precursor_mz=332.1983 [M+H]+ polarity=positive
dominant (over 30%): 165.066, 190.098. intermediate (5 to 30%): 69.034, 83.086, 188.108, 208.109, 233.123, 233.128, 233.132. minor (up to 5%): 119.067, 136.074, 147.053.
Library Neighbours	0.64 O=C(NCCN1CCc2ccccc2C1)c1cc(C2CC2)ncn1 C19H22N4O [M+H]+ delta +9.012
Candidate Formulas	C10H27ClFN7O2 (+3.5 ppm), C18H25N3O3 (+4.3 ppm), C11H22FN9O2 (+9.0 ppm), C18H28ClF2N (+9.6 ppm); 24 CHNOPSFCl formulas within 10 ppm
Formula	C18H25N3O3
Fragments	208.109 C10H14N3O2+; 190.098 C10H12N3O+; 165.066 C8H9N2O2+; 83.086 C6H11+; 69.034 C4H5O+
Smiles	O=C(C1CC1C(C)(C)C)N1CCN(c2ccc(C(=O)O)cn2)CC1
Instrument	Bruker timsTOF Pro 2
Collision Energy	40 eV
Ccs	260.7
